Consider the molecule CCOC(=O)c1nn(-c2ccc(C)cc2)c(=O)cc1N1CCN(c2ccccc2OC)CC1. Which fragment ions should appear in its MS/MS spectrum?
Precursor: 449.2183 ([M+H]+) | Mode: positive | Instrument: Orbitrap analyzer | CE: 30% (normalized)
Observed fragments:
'150.091','0.42'
'178.086','0.95'
'254.092','0.15'
'267.149','0.17'
'268.108','0.15'
'385.165','0.71'
'403.176','1.00'
'449.217','0.85'
